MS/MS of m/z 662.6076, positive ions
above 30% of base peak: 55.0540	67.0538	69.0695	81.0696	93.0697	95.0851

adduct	[M]+
formula	C42H80NO4+
name	2,3-di(octadec-9-enoyloxy)propyl-trimethylazanium
smiles	CCCCCCCCC=CCCCCCCCC(=O)OCC(C[N+](C)(C)C)OC(=O)CCCCCCCC=CCCCCCCCC
instrument	Orbitrap ID-X
collision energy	NCE 60
